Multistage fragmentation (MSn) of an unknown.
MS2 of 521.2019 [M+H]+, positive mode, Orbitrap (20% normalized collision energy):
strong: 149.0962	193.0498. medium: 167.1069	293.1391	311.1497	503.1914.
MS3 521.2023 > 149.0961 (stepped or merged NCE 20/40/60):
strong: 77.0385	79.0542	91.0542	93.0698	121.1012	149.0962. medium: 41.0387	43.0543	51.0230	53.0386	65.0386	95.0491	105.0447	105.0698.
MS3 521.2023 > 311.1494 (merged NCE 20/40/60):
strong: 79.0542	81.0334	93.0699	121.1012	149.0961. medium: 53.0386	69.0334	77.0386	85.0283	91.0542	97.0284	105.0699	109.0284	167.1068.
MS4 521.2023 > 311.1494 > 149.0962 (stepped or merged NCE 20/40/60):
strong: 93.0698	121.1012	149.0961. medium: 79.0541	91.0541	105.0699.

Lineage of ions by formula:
C26H33O11+ -(C16H20O10)-> C10H13O+
C26H33O11+ -(C10H10O5)-> C16H23O6+ -(C6H10O5)-> C10H13O+
Formula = C26H32O11
Class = Lipids and lipid-like molecules / Saccharolipids
Np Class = Polyketides / Chromanes
Smiles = Cc1cc(=O)c2c(O)cc(OC3OC(COC(=O)C4=CCC(C(C)(C)O)CC4)C(O)C(O)C3O)cc2o1
Name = cypellocarpin C
Main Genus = Eucalyptus
